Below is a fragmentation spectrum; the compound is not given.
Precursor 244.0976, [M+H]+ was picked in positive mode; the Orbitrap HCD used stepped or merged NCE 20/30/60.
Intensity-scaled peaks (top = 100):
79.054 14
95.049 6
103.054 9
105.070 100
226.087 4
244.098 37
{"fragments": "226.087 C14H12NO2+; 105.070 C8H9+; 79.054 C6H7+", "formula": "C14H13NO3", "groups": "carboxylic acid, benzene ring, pyridine", "smiles": "Cc1cccc(Cn2cccc(C(=O)O)c2=O)c1"}
